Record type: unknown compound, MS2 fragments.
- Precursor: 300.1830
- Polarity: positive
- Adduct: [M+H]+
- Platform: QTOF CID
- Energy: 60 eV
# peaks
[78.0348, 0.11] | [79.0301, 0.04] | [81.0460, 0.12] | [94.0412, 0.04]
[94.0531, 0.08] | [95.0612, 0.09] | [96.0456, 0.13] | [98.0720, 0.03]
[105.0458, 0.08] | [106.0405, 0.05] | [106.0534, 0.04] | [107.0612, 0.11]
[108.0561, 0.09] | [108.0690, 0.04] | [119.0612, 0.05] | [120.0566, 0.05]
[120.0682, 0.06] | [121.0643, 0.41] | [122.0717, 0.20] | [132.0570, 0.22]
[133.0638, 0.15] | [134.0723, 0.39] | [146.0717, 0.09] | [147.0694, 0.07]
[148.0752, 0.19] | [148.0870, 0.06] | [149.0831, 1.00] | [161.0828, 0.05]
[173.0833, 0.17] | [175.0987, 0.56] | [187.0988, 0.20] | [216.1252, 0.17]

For [M+H]+ the neutral molecule weighs 300.1830 - 1.0073 = 299.1757.
There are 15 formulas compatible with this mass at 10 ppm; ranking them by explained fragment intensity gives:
C16H21N5O +3.7 ppm, 76%
C13H22FN5O2 -0.1 ppm, 54%
C13H25N5OS -7.5 ppm, 54%
C14H26N3O2P -1.8 ppm, 39%
Taking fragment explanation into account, C16H21N5O ranks highest (+3.7 ppm; RDBE 9).
Going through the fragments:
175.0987 C9H11N4+, loss of C7H11NO
149.0831 C7H9N4+, loss of C9H13NO
134.0723 C7H8N3+, loss of C9H14N2O
132.0570 C7H6N3+, loss of C9H16N2O
121.0643 C8H9O+, loss of C8H13N5
The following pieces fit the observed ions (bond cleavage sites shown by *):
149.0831 *Nc1ccc2nc(C)cn2n1
134.0723 *c1ccc2nc(C)cn2n1
132.0570 *c1ccc2nc(C)cn2n1
Best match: 1-[3-({2-methylimidazo[1,2-b]pyridazin-6-yl}amino)pyrrolidin-1-yl]pent-4-en-1-one (C16H21N5O), SMILES C=CCCC(=O)N1CCC(Nc2ccc3nc(C)cn3n2)C1
